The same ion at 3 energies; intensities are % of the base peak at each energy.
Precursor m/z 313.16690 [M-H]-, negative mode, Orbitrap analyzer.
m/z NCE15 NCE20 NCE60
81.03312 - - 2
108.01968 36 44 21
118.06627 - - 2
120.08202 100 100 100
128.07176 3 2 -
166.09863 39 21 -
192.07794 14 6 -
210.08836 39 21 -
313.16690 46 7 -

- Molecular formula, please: C17H22N4O2
- Deduced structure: Cc1ccc(NC(=O)Nc2cnn(C3CCOCC3)c2)cc1C
